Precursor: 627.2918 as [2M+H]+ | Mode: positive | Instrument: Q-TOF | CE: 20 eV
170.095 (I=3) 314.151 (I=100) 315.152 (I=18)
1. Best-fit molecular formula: C17H19N3O3
2. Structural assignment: C1(NC(=O)C2Cc3ccccc3C2)COCC1Oc1cn[nH]c1
